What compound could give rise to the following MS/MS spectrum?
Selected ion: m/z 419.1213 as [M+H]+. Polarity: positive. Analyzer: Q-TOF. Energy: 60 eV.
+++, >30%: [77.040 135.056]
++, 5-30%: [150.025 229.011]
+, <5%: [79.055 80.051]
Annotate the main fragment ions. 150.025 C7H6N2S+; 135.056 C7H7N2O+; 77.040 C6H5+. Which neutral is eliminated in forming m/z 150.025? C12H17N2O3S. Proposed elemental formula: C19H22N4O3S2. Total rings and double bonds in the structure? 11. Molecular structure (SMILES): CC(C)(C)n1nc(C(=O)Nc2nc3ccc(S(C)(=O)=O)cc3s2)cc1C1CC1.
